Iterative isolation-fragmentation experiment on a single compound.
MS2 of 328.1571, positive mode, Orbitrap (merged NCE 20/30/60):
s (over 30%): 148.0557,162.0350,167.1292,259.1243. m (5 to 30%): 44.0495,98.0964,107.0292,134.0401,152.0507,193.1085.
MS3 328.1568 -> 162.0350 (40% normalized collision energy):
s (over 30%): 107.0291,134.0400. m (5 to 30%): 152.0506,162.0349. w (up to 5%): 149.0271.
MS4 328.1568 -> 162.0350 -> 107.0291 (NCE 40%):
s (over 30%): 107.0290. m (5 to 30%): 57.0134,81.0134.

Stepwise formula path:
C17H19FN5O+ -(C8H14N4)-> C9H5FNO+ -(C2HNO)-> C7H4F+
Q: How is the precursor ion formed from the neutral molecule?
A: [M+H]+
Q: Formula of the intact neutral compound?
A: C17H18FN5O
Q: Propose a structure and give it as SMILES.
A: O=C(c1cc2cc(F)ccc2[nH]1)N1CCCC(Cn2ccnn2)C1
